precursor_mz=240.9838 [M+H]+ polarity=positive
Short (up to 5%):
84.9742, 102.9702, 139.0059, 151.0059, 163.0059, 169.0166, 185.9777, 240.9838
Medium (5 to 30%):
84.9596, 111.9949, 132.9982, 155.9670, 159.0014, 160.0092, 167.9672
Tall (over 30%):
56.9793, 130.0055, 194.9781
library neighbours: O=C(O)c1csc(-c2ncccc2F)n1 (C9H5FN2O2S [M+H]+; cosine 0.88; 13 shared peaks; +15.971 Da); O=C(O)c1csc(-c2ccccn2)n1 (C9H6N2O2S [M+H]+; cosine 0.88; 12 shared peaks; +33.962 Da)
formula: C9H5ClN2O2S
fragments: 194.9781 C8H4ClN2S+, 160.0092 C8H4N2S+, 159.0014 C8H3N2S+, 111.9949 C5H3ClN+
neutral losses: CH2O2 (formic acid (or H2O + CO)) to 194.9781
groups: carboxylic acid; pyridine; thiazole; aryl chloride
smiles: O=C(O)c1csc(-c2ncccc2Cl)n1
instrument: Orbitrap ID-X
collision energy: NCE 60
